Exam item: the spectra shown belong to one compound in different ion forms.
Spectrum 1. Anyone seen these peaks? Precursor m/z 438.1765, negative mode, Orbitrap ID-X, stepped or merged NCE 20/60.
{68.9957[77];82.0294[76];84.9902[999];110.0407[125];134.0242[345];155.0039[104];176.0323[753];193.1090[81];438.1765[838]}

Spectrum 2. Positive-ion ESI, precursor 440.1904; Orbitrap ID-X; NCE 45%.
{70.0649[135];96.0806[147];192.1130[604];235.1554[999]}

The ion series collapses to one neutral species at 439.1838 from 438.1765 as [M-H]-; 439.1831 from 440.1904 as [M+H]+.
{"formula": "C20H24F3N5O3", "fragments": "from the [M-H]- precursor, 193.1090 C9H13N4O-, 134.0242 C7H4NO2-, 84.9902 CF3O-, 82.0294 C4H4NO-, 68.9957 CF3-", "smiles": "Cn1nc(C2CCN(CC(=O)Nc3ccc(OC(F)(F)F)cc3)CC2)n(C2CC2)c1=O"}
